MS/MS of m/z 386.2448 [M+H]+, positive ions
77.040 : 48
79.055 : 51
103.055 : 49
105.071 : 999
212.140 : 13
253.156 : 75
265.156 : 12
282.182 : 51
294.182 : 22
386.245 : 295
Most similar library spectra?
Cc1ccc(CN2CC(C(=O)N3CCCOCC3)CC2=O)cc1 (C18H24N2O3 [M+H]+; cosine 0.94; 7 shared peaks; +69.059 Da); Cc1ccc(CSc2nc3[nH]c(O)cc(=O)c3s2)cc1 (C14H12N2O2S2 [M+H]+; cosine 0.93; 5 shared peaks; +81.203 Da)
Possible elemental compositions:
C22H31N3O3 (+2.5 ppm), C20H28FN7 (-3.9 ppm), C18H27N9O (+9.5 ppm); 44 CHNOPSFCl formulas within 10 ppm
Suggest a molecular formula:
C22H31N3O3
MS2 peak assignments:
282.182 C14H24N3O3+, 253.156 C13H21N2O3+, 105.071 C8H9+, 103.055 C8H7+, 79.055 C6H7+
Are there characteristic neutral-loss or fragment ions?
77.040 = phenyl
What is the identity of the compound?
2-methyl-N-(1-{1-[(4-methylphenyl)methyl]-5-oxopyrrolidine-3-carbonyl}piperidin-4-yl)propanamide
Which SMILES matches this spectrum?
Cc1ccc(CN2CC(C(=O)N3CCC(NC(=O)C(C)C)CC3)CC2=O)cc1
Instrument:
Bruker timsTOF Pro 2
CE:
20/40/60 eV combined
Collision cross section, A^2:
194.3
